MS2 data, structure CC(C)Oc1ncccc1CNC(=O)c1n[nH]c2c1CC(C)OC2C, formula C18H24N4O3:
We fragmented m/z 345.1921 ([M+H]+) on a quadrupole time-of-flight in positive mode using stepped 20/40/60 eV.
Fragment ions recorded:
78.034 [32](C5H4N+)  80.050 [231](C5H6N+)  108.045 [999](C6H6NO+)  135.056 [62](C7H7N2O+)
150.092 [139](C9H12NO+)  179.082 [129](C9H11N2O2+)  196.108 [48](C9H14N3O2+)  303.145 [190](C15H19N4O3+)
